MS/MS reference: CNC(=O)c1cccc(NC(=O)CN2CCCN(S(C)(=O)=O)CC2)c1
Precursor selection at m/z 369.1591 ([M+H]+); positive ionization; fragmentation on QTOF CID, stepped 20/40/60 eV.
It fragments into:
Abundant, >30%: 191.085	369.160 | Less abundant, 5-30%: 82.065	111.092	112.100	148.043	193.082 | Low abundance, <5%: 70.066	97.076	338.116
Collision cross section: 187.9
